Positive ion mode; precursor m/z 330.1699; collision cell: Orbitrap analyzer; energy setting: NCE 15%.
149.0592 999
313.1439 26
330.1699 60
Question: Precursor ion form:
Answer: [M+H]+
Question: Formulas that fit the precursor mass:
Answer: C19H23NO4 (-0.3 ppm), C11H27N3O6S (+1.7 ppm), C12H29ClN3O3P (-2.7 ppm), C9H25Cl2N9 (+4.9 ppm); 19 CHNOPSFCl formulas within 5 ppm
Question: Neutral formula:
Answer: C19H23NO4
Question: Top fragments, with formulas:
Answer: 149.0592 C9H9O2+
Question: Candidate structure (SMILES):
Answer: COc1ccc(CCNCc2ccc3c(c2)OCCO3)cc1OC
